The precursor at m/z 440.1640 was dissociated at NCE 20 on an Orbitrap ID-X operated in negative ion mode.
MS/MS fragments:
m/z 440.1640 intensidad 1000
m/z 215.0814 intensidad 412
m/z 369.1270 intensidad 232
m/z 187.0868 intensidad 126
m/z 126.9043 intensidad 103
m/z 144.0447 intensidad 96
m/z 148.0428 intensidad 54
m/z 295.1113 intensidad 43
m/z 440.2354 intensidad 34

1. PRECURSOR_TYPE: [M-H]-
2. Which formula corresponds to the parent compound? C23H27N3O4S
3. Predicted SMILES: C1CCCN(S(=O)(=O)c2ccc(C(=O)N3c4ccccc4CC3C(=O)NCC)cc2)C1
